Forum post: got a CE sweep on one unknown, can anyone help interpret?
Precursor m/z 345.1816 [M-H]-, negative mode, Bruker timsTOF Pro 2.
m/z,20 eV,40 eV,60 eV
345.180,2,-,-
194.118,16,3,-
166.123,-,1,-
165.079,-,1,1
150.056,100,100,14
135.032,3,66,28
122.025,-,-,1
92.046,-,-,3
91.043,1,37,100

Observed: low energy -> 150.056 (C8H8NO2-) base peak; high energy -> 91.043 (C6H5N-) base peak.
Main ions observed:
194.118 C11H16NO2-; 150.056 C8H8NO2-; 135.032 C7H5NO2-; 91.043 C6H5N-
Top-ranked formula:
C19H26N2O4
Best-matching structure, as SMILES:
COC(=O)c1cccc(NC(=O)C2(CC(=O)NC(C)C)CCCC2)c1
